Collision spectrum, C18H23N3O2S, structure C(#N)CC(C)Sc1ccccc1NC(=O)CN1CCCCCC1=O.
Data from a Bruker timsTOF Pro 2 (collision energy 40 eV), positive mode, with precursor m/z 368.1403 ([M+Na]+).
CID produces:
peak|m/z|Abund|Annotation
1|121.0865|5|C6H12NNa+
2|149.0815|100|C7H12NNaO+
3|171.0535|6|C8H8N2NaO+
4|173.9988|10|C7H5NNaOS+
5|176.0688|21|C8H11NNaO2+
6|283.0816|2|
7|283.0868|12|C14H16N2NaOS+
8|301.0935|5|
9|350.1252|6|
10|368.1404|100|C18H23N3NaO2S+
